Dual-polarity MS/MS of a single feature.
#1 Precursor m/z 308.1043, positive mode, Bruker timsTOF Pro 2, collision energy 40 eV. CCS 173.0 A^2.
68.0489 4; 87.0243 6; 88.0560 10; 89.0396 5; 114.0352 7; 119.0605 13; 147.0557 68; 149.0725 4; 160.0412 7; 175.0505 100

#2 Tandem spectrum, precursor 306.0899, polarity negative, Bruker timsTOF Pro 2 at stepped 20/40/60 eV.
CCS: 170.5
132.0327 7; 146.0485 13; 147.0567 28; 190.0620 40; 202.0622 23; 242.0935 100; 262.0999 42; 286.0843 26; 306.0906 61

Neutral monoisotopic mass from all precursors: 307.0970 from 308.1043 as [M+H]+, 307.0972 from 306.0899 as [M-H]-.
{"formula": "C14H14FN3O4", "fragments": "from the [M-H]- precursor, 286.0843 C14H12N3O4-; 262.0999 C13H13FN3O2-; 242.0935 C13H12N3O2-; 190.0620 C9H8N3O2-; 147.0567 C8H7N2O-", "name": "3-fluoro-1-(3-methyl-2-oxo-2,3-dihydro-1H-1,3-benzodiazole-5-carbonyl)pyrrolidine-3-carboxylic acid", "smiles": "C1CN(C(=O)c2ccc3[nH]c(=O)n(C)c3c2)CC1(F)C(=O)O"}
